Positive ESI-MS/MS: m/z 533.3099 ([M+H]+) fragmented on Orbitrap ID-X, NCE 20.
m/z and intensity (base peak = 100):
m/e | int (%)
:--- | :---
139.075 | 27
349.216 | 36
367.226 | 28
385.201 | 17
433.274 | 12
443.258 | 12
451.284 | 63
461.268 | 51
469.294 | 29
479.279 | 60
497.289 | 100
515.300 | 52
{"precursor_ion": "C30H45O8+", "fragments": "497.289 C30H41O6+, 479.279 C30H39O5+, 451.284 C29H39O4+", "neutral_losses": "H4O2 (two waters) to 497.289", "formula": "C30H44O8", "groups": "carboxylic acid; ketone; alcohol; steroid-type tetracycle", "smiles": "CC(CC(=O)CC(C)C1CC(=O)C2(C)C3=C(C(=O)C(O)C12C)C1(C)CCC(O)C(C)(C)C1CC3O)C(=O)O", "name": "Ganoderic Acid G"}
